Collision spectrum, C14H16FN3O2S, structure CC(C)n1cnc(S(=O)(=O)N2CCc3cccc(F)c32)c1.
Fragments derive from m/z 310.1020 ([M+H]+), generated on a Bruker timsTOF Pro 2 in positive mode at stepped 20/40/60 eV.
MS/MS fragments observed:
#M/Z	Rel. Int.
109.0454	93
118.0657	21
136.0564	714
137.0641	999
157.0435	47
173.0382	20
175.0543	35
310.1020	223
CCS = 168.9
